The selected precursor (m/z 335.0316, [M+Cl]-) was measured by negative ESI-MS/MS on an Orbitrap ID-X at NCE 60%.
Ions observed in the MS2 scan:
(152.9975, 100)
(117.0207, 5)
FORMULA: C11H13ClN4O4
SMILES: CC1(O)C(O)C(CO)OC1n1cnc2c(Cl)ncnc21
